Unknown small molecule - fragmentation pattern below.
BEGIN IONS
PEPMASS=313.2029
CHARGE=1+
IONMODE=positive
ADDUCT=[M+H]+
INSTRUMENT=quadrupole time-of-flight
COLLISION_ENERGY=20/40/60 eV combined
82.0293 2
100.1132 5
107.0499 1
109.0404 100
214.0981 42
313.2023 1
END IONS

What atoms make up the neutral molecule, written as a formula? C18H24N4O. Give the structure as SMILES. C(=O)(Nc1ccc(CN2CCCCC2C)cc1)c1cnn(C)c1.
